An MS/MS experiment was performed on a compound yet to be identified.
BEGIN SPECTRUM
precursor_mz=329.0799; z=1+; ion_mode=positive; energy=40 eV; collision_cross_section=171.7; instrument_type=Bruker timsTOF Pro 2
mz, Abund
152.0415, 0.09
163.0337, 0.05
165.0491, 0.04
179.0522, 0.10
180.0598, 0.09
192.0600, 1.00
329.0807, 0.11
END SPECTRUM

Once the [M+H]+ adduct is accounted for, M = 329.0799 - 1.0073 = 328.0726 Da.
Within 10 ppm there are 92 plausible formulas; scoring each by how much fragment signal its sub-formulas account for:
C13H16N2O6S -0.9 ppm, 100%
C16H12F4O3 +1.1 ppm, 100%
C16H21ClOS2 +1.2 ppm, 100%
C12H11F3N6S +2.5 ppm, 100%
Fragment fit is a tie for C12H11F3N6S and C16H12F4O3. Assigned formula C12H11F3N6S (+2.5 ppm, RDBE 9).
Observed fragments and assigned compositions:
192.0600 C9H10N3S+, loss of C3H2F3N3
180.0598 C8H10N3S+, loss of C4H2F3N3
165.0491 C8H9N2S+, loss of C4H3F3N4
163.0337 C8H7N2S+, loss of C4H5F3N4
Annotation: Cc1sc2ncnc(NCc3nc(C(F)(F)F)n[nH]3)c2c1C, C12H11F3N6S
